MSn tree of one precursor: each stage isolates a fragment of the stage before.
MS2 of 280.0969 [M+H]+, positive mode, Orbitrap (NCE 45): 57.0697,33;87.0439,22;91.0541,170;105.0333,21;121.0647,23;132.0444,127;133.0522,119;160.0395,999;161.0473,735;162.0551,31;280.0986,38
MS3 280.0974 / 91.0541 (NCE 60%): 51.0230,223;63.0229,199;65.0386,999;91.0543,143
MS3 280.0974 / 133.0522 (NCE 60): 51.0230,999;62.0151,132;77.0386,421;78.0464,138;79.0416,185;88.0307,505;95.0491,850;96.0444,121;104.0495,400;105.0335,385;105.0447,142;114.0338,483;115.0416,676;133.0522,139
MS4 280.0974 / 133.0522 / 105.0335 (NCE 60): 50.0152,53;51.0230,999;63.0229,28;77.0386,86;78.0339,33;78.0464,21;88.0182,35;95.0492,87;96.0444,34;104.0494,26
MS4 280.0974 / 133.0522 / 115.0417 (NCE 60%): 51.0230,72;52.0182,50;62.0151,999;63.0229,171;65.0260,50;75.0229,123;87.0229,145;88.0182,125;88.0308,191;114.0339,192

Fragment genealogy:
C17H14NO3+, minus C10H7NO3 gives C7H7+
C17H14NO3+, minus C9H7O2 gives C8H7NO+, minus CH2N gives C7H5O+
C17H14NO3+, minus C9H7O2 gives C8H7NO+, minus H2O gives C8H5N+
{"formula": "C17H13NO3", "smiles": "O=C(COc1cccc2c(=O)[nH]ccc12)c1ccccc1"}
